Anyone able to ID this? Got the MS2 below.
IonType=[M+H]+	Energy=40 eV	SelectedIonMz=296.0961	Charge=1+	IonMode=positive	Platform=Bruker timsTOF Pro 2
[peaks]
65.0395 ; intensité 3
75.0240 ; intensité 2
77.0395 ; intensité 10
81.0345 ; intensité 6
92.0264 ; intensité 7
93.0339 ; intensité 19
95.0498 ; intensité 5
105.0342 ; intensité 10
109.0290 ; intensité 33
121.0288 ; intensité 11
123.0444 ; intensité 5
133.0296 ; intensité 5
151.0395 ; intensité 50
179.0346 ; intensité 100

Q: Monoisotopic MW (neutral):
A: 295.0878
Q: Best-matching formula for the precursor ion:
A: C14H18NO4S+
Q: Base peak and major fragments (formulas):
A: 179.0346 C9H7O4+; 151.0395 C8H7O3+; 121.0288 C7H5O2+; 105.0342 C7H5O+; 93.0339 C6H5O+
Q: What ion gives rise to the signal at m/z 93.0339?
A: C6H5O+
Q: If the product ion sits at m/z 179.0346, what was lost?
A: C5H11NS
Q: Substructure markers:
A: 105.0342 = benzoyl; 77.0395 = phenyl
Q: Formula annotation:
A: C14H17NO4S
Q: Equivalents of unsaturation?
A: 7
Q: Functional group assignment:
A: carboxylic acid, amide, thioether, benzene ring
Q: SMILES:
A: CC1CN(C(=O)c2cccc(OCC(=O)O)c2)CCS1
